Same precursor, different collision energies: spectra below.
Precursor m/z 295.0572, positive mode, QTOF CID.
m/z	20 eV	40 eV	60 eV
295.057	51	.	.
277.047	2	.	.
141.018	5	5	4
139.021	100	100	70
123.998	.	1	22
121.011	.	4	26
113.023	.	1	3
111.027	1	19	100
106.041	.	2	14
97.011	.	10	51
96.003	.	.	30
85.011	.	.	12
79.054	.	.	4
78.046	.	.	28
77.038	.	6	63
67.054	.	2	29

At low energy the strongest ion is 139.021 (C7H7OS+), but at high energy 111.027 (C6H7S+) outgrows it.
adduct: [M+H]+
fragments: 139.021 C7H7OS+, 123.998 C6H4OS+, 121.011 C7H5S+, 111.027 C6H7S+, 97.011 C5H5S+, 96.003 C5H4S+, 85.011 C4H5S+
formula: C13H14N2O2S2
smiles: CCc1ccsc1C(=O)Nc1nc2c(s1)COCC2
